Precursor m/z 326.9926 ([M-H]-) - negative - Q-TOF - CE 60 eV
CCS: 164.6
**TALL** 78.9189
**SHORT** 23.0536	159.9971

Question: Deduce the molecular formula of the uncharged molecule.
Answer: C11H13BrN4OS
Question: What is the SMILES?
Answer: CC(C)C(Nc1ncnc2cc(Br)sc12)C(N)=O
